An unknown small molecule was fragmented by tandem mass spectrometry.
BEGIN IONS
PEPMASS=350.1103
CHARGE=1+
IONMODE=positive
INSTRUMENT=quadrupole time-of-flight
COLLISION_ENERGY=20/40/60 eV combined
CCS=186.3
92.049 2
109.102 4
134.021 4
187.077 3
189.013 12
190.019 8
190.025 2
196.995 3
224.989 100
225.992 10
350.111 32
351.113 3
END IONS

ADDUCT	[M+H-H2O]+
FORMULA	C17H22ClN3O2S
GROUPS	amide, alcohol, thiophene, pyrazole, aryl chloride
SMILES	Cn1cc(C(=O)NCC2(O)CCCCCC2)c(-c2ccc(Cl)s2)n1
